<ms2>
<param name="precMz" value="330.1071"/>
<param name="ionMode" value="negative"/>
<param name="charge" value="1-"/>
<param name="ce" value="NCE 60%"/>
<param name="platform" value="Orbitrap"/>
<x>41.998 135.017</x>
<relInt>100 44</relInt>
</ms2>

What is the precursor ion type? [M-H]-
Formula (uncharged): C14H16F3N3O3
Which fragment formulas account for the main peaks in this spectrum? 135.017 C4H2F3N2-, 41.998 CNO-
Annotation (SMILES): O=C(NCC1(C(=O)O)CCC1)c1cc(C(F)(F)F)nn1C1CC1
